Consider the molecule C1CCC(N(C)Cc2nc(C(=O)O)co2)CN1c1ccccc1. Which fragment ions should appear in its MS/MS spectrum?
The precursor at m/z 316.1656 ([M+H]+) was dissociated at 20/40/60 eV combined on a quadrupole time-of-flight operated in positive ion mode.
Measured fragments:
77.0398=4 C6H5+
104.0505=8 C7H6N+
118.0659=4 C8H8N+
130.0661=4 C9H8N+
132.0817=11 C9H10N+
158.0973=10 C11H12N+
160.1134=100 C11H14N+
